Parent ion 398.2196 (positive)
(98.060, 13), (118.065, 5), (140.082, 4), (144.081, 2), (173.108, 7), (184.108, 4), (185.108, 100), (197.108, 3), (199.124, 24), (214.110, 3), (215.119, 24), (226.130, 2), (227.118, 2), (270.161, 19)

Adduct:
[M+H]+
Which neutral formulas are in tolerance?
C21H27N5O3 (+2.4 ppm), C19H24FN9 (-3.9 ppm), C16H33FN3O5P (-4.7 ppm); 55 CHNOPSFCl formulas within 10 ppm
Molecular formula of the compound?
C21H27N5O3
Output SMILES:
COCCc1nc(CN2CCOCC2c2c(C)nn(-c3ccccc3)c2C)no1
Putative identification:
3-(3,5-dimethyl-1-phenyl-1H-pyrazol-4-yl)-4-{[5-(2-methoxyethyl)-1,2,4-oxadiazol-3-yl]methyl}morpholine
Which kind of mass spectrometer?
Bruker timsTOF Pro 2
Collision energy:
40 eV
Collision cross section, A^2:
183.9
